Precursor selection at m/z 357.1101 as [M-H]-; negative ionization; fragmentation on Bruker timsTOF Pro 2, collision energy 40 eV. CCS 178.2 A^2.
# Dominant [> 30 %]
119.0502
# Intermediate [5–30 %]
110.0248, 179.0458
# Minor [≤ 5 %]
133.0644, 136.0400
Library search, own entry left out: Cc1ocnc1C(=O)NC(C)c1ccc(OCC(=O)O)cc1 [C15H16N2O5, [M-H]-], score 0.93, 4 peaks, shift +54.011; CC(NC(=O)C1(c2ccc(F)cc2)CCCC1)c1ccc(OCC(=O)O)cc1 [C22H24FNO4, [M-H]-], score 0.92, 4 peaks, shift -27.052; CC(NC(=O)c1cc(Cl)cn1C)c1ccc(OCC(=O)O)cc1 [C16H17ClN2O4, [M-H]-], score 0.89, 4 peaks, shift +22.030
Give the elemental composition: C18H18N2O6
In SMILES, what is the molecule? O1CCOc2nc(C(=O)NC(C)c3ccc(OCC(=O)O)cc3)ccc21
Q: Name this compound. 2-{4-[1-({2H,3H-[1,4]dioxino[2,3-b]pyridin-6-yl}formamido)ethyl]phenoxy}acetic acid
